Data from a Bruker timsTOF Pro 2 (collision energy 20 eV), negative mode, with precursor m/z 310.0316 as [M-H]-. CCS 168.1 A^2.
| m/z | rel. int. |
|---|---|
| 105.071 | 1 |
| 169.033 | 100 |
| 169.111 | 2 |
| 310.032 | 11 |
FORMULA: C14H14ClNO3S
GROUPS: phenol; aniline nitrogen; sulfonamide; benzene ring; aryl chloride
SMILES: Cc1ccc(S(=O)(=O)Nc2cc(Cl)ccc2O)cc1C
